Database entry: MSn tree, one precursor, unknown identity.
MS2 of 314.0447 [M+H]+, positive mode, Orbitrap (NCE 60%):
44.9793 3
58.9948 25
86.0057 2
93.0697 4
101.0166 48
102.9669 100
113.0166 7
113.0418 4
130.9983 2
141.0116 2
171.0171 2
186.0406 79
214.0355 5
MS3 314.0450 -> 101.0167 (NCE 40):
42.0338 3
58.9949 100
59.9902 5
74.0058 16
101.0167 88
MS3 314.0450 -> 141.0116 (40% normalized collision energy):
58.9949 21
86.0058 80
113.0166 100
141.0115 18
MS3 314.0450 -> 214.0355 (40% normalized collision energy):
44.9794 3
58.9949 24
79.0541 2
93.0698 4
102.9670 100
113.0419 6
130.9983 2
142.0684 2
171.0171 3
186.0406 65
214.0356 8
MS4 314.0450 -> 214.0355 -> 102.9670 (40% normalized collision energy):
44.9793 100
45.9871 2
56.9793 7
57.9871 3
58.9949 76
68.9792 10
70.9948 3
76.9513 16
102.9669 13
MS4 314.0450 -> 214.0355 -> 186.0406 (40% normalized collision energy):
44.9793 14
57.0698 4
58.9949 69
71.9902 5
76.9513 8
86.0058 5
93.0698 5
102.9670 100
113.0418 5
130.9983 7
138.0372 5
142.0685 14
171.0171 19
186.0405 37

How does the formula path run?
C12H16N3OS3+ -(C9H11NOS2)-> C3H5N2S+
C12H16N3OS3+ -(C7H11NS2)-> C5H5N2OS+
C12H16N3OS3+ -(C3H4N2S)-> C9H12NOS2+ -(CO)-> C8H12NS2+
- What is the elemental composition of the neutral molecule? C12H15N3OS3
- Connectivity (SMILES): CC(C)(C)c1csc(SCC(=O)Nc2nccs2)n1
